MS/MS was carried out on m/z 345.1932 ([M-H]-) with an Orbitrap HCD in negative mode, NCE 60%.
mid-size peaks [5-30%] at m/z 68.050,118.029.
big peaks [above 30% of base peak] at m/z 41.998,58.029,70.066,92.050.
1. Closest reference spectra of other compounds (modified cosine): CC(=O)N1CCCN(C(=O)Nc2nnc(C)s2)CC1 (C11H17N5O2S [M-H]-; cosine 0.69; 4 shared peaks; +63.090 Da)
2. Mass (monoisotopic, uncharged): 346.2005
3. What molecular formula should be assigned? C18H26N4O3
4. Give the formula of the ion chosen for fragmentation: C18H25N4O3-
5. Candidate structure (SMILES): CC(=O)N1CCCN(C(=O)Nc2ccc(C(=O)NC(C)C)cc2)CC1
